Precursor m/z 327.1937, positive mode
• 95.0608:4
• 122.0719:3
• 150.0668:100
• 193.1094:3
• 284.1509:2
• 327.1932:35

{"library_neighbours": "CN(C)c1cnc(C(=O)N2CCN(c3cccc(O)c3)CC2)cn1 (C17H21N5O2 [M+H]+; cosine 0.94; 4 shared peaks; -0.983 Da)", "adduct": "[M+H]+", "candidate_formulas": "C17H22N6O (+2.8 ppm), C14H28F2N2O2S (+7.6 ppm), C16H29F3OS (-8.3 ppm); 32 CHNOPSFCl formulas within 10 ppm", "formula": "C17H22N6O", "smiles": "CN(C)c1cnc(C(=O)N2CCN(Cc3ccncc3)CC2)cn1", "instrument": "Bruker timsTOF Pro 2", "collision_energy": "20 eV", "ccs": "183.8"}
